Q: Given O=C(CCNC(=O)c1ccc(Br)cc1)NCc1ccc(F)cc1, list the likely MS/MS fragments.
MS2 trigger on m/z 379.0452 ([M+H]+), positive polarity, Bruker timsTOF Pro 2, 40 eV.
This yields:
182.9447 100
109.0454 23 C7H6F+
154.9496 8 C6H4Br+
211.9714 4
253.9813 2 C10H9BrNO2+
